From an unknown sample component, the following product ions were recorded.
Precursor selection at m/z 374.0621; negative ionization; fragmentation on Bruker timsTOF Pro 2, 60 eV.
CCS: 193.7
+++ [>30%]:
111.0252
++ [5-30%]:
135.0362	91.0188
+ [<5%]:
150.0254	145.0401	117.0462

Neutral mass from [M-H]-: 374.0621 + 1.0073 = 375.0694 Da.
Formula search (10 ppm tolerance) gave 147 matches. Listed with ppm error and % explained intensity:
C15H8F3N7O2 +0.6 ppm, 100%
C17H14FN3O4S +1.3 ppm, 100%
C20H11ClFN5 +1.8 ppm, 100%
C10H11F6N7S -1.9 ppm, 100%
C18H10FN7S -2.3 ppm, 100%
Candidates C17H14FN3O4S and C15H8F3N7O2 share identical fragment coverage; final call C17H14FN3O4S (+1.3 ppm, RDBE 12).
Interpretation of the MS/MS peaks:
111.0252 C6H4FO-, loss of C11H9N3O3S
91.0188 C6H3O-, loss of C11H10FN3O3S
The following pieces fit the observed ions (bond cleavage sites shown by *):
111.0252 *Oc1ccccc1F
91.0188 *Oc1ccccc1*
Output: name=4-{2-[2-(2-fluorophenoxy)acetamido]-1,3-thiazol-4-yl}-5-methylfuran-2-carboxamide; formula=C17H14FN3O4S; smiles=Cc1oc(C(N)=O)cc1-c1csc(NC(=O)COc2ccccc2F)n1
